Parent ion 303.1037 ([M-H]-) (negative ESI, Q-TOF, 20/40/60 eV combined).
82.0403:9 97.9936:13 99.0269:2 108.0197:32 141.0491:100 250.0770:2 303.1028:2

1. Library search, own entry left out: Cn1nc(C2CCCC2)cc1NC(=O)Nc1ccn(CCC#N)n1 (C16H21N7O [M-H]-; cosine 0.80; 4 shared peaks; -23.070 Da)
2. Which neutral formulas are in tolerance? C13H16N6OS (+1.1 ppm), C10H17FN6O2S (-2.6 ppm), C7H18F2N6O3S (-6.4 ppm), C14H17N4O2P (+6.8 ppm); 48 CHNOPSFCl formulas within 10 ppm
3. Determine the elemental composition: C13H16N6OS
4. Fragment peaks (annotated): 141.0491 C6H9N2S-, 108.0197 C4H2N3O-, 97.9936 C3H2N2S-
5. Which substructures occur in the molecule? nitrile; urea; pyrazole; thiazole
6. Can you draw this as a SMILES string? CCCc1csc(NC(=O)Nc2ccn(CCC#N)n2)n1
